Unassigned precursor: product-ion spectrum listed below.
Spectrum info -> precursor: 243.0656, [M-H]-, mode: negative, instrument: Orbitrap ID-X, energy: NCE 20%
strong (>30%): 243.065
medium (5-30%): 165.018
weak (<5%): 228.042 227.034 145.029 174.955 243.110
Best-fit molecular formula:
C14H12O4
Natural-product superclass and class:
Polyketides; Phloroglucinols
Output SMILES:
COc1cc(O)c(C(=O)c2ccccc2)c(O)c1
Identify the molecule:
Cotoin
What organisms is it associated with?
Garcinia virgata
